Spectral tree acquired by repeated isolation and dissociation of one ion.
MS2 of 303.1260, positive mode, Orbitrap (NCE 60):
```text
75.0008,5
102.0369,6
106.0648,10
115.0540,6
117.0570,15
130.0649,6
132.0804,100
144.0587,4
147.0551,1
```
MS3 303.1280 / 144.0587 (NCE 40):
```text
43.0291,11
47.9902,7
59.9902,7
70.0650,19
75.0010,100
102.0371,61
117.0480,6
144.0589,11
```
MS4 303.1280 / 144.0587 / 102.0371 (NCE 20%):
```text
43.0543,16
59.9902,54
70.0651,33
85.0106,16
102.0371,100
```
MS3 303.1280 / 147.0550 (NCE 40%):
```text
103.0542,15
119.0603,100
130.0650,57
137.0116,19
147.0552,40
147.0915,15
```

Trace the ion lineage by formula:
C15H19N4OS+, minus C10H9NO gives C5H10N3S+, minus CH2N2 gives C4H8NS+
C15H19N4OS+, minus C7H12N2S gives C8H7N2O+
Ion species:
[M+H]+
Which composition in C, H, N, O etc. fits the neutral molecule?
C15H18N4OS
Deduced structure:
CCCc1nsc(NC2CCc3ccccc3NC2=O)n1
